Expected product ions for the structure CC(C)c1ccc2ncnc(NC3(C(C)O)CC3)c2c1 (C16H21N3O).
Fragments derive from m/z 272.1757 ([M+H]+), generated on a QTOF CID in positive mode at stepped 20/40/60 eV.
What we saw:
157.076:24 170.072:41 172.097:43 210.103:23 212.119:85 226.135:29 254.166:66 272.177:100
CCS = 170.4
